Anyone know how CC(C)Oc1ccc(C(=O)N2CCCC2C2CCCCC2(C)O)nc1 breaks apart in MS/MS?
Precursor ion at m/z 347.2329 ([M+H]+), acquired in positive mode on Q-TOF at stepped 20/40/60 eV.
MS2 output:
intense	94.0292 [C5H4NO+]	122.0242 [C6H4NO2+]	164.0713 [C9H10NO2+]	233.1288 [C13H17N2O2+]	329.2228 [C20H29N2O2+]
moderate	70.0652 [C4H8N+]	191.0820 [C10H11N2O2+]
faint	347.2320 [C20H31N2O3+]
